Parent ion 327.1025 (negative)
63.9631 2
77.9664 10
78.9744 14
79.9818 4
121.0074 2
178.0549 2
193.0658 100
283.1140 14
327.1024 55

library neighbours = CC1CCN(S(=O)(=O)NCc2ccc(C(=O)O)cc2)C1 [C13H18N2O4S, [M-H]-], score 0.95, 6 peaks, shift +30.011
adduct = [M-H]-
neutral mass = 328.1093
formula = C14H20N2O5S
smiles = CC1(C)CN(S(=O)(=O)NCc2ccc(C(=O)O)cc2)CCO1
name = 4-({[(2,2-dimethylmorpholin-4-yl)sulfonyl]amino}methyl)benzoic acid
instrument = Bruker timsTOF Pro 2
collision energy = stepped 20/40/60 eV
ccs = 181.3
